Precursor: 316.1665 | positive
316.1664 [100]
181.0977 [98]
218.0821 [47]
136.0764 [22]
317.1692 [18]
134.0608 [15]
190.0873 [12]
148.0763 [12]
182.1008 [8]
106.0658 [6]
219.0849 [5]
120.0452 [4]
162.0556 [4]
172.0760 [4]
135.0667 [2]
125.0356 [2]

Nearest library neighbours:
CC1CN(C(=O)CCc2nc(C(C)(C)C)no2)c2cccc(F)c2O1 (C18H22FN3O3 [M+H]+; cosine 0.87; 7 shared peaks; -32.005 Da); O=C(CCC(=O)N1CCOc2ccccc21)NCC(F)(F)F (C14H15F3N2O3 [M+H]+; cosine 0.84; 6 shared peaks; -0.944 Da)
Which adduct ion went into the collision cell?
[M+H]+
Possible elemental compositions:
C14H28ClF2NS (-2.2 ppm), C17H21N3O3 (+3.0 ppm), C17H21F4N (-5.7 ppm), C12H19F2N7O (-8.5 ppm), C10H26FN5OS2 (+9.3 ppm); 34 CHNOPSFCl formulas within 10 ppm
Write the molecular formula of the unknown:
C17H21N3O3
Contained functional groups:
amide, benzene ring
Suggested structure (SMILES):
CC(C)(C)c1noc(CCC(=O)N2CCOc3ccccc32)n1
Which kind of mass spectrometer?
Bruker timsTOF Pro 2
Collision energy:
stepped 20/40/60 eV
CCS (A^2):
178.2
